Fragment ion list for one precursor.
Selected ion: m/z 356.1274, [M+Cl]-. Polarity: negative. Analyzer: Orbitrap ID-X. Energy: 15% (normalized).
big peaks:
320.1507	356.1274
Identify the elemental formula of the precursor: C18H19ClN5O-
Which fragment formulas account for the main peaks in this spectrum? 320.1507 C18H18N5O-
What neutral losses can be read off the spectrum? ClH (hydrogen chloride) to 320.1507
Proposed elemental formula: C18H19N5O
Structural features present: urea; benzene ring; pyridine; pyrazole
SMILES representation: Cc1ccccc1NC(=O)NCc1cc(-c2ccncc2)nn1C
